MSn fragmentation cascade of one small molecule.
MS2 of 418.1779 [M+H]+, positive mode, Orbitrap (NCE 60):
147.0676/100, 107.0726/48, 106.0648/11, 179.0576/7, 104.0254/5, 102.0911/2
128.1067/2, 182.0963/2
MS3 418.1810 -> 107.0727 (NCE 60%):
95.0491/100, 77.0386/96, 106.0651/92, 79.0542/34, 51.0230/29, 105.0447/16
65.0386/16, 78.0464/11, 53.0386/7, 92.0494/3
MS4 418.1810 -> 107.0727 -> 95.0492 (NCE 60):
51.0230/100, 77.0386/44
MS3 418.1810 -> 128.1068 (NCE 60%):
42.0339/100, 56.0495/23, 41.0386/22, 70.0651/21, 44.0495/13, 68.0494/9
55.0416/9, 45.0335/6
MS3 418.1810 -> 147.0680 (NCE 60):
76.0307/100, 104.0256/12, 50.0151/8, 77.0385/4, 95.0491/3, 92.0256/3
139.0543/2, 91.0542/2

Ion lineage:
C21H28N3O4S+ -(C14H19N2O4S)-> C7H9N+
C21H28N3O4S+ -(C14H14N2O3S)-> C7H14NO+
C21H28N3O4S+ -(C12H19N2O3S)-> C9H9NO+
{"formula": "C21H27N3O4S", "smiles": "CC1CN(CCNC(=O)c2cccc(S(=O)(=O)N(C)c3ccccc3)c2)CCO1"}
